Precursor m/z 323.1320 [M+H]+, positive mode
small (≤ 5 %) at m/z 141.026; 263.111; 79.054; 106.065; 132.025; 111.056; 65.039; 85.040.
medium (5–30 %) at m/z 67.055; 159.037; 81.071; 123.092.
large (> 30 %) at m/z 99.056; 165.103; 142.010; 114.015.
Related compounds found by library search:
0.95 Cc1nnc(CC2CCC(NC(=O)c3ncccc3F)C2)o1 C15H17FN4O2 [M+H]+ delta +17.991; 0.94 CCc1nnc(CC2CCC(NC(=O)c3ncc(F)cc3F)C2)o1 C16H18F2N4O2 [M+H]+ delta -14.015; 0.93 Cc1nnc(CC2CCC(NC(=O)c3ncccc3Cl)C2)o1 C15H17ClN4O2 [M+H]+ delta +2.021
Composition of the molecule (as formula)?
C15H16F2N4O2
Assign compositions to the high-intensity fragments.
165.103 C9H13N2O+, 159.037 C6H5F2N2O+, 142.010 C6H2F2NO+, 141.026 C6H3F2N2+, 114.015 C5H2F2N+, 99.056 C4H7N2O+, 81.071 C6H9+, 67.055 C5H7+
Which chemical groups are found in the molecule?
amide; pyridine; aryl fluoride
Translate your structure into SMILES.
Cc1nnc(CC2CCC(NC(=O)c3ncc(F)cc3F)C2)o1
Which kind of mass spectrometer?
Bruker timsTOF Pro 2
Energy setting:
40 eV
Collision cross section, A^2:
168.6
